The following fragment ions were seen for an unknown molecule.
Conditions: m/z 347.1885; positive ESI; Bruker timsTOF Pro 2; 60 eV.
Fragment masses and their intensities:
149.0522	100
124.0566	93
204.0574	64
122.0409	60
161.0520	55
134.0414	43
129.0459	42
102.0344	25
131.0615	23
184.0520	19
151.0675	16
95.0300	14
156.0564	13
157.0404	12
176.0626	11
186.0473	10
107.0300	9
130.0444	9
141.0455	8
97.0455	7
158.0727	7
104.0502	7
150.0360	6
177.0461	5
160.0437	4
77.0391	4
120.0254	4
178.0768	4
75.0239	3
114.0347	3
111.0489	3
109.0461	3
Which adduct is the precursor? [M+H]+
MolecularFormula: C18H23FN4O2
Annotation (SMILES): CC1(C)CC(NC(=O)Nc2cnn(-c3ccccc3F)c2)C(C)(C)O1
